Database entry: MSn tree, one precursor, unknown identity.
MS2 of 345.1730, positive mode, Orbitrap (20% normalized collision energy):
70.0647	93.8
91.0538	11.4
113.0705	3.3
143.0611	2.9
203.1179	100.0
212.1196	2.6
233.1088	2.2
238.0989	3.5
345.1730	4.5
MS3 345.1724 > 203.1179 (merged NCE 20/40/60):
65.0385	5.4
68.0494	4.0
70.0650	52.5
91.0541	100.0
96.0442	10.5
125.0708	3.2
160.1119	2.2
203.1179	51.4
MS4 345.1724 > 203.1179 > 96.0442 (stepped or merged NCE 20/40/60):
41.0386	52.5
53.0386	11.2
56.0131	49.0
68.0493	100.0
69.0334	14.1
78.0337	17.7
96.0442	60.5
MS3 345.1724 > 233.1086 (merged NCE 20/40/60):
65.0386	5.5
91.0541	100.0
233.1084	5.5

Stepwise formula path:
C18H22FN4O2+ -(C6H7FN2O)-> C12H15N2O+ -(C7H9N)-> C5H6NO+
Q: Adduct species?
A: [M+H]+
Q: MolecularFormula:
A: C18H21FN4O2
Q: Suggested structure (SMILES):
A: CCc1ncnc(OC2CCN(C(=O)NCc3ccccc3)C2)c1F
